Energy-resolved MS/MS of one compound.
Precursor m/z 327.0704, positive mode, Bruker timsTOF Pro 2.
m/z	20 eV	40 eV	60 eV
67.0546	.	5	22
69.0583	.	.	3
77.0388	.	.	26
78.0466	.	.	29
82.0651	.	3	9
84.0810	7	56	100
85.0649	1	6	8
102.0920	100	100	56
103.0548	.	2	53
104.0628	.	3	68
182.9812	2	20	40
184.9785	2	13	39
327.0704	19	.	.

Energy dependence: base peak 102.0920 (C5H12NO+) at low CE -> 84.0810 (C5H10N+) at high CE.
1. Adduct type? [M+H]+
2. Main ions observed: 182.9812 C8H8Br+; 104.0628 C8H8+; 103.0548 C8H7+; 102.0920 C5H12NO+; 84.0810 C5H10N+; 77.0388 C6H5+; 67.0546 C5H7+
3. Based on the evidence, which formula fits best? C14H19BrN2O2
4. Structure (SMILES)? Cc1cccc(CNC(=O)N2CCCC2CO)c1Br
